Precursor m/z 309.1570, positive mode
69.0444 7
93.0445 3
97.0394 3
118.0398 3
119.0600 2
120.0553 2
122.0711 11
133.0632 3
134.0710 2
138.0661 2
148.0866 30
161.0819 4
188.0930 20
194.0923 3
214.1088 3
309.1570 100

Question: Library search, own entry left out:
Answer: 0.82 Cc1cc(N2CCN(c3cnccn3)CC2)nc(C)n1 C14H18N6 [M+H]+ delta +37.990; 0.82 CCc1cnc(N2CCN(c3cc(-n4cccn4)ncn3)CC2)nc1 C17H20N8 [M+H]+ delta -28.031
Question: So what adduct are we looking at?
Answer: [M+H]+
Question: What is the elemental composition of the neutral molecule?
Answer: C15H16N8
Question: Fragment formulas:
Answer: 188.0930 C9H10N5+; 148.0866 C8H10N3+; 122.0711 C6H8N3+
Question: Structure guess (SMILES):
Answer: c1nc(N2CCN(c3ncccn3)CC2)cc(-n2ccnc2)n1
Question: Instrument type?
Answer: Orbitrap ID-X, MSn scans merged into one pseudo-MS2
Question: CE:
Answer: merged NCE 15/20/40/45/60
